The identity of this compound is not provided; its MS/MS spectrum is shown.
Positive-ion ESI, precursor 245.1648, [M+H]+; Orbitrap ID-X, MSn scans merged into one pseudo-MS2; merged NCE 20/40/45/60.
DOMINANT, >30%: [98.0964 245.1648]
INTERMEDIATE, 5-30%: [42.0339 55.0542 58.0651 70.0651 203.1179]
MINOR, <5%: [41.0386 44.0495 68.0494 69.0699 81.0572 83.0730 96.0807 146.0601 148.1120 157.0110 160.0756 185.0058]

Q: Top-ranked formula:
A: C15H20N2O
Q: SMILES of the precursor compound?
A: C=CCCN1CC2CC(C1)c1cccc(=O)n1C2
Q: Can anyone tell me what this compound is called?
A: Rhombifoline
